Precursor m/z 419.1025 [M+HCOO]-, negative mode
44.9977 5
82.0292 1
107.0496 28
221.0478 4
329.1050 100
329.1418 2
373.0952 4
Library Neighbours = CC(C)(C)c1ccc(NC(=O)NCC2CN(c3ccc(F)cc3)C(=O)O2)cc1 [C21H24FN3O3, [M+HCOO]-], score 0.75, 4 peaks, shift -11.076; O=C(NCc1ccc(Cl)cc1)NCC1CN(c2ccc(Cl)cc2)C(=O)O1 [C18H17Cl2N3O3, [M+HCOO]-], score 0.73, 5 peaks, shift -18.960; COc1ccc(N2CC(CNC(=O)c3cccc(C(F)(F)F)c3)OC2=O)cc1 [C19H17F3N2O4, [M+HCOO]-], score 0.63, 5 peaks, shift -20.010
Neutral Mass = 374.1033
Candidate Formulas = C15H26ClF2O2PS (-1.3 ppm), C19H19ClN2O4 (+2.6 ppm), C9H18Cl2F2N10 (-4.8 ppm); 72 CHNOPSFCl formulas within 5 ppm
Formula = C19H19ClN2O4
Fragments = 373.0952 C19H18ClN2O4-; 329.1050 C18H18ClN2O2-; 221.0478 C11H10ClN2O-; 107.0496 C7H7O-; 44.9977 CHO2-
Smiles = Cc1ccccc1OCC(=O)NCC1CN(c2cccc(Cl)c2)C(=O)O1
Instrument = Orbitrap ID-X
Collision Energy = NCE 15
